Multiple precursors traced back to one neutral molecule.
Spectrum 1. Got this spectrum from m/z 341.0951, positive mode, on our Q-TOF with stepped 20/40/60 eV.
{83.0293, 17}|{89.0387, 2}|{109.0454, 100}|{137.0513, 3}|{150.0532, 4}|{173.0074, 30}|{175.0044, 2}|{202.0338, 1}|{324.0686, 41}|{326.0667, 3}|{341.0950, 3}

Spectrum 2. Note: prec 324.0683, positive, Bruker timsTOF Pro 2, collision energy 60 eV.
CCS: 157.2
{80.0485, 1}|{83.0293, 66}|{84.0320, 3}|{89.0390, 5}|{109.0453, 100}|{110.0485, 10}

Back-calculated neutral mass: 340.0878 from 341.0951 as [M+H]+; 340.0876 from 324.0683 as [M+H-NH3]+.
Formula	C13H16F4N2O2S
Fragments	from the [M+H]+ precursor, 324.0686 C13H14F4NO2S+, 173.0074 C7H6FO2S+, 150.0532 C6H7F3N+
Smiles	Cc1cc(F)cc(S(=O)(=O)N2CC(N)CCC2C(F)(F)F)c1
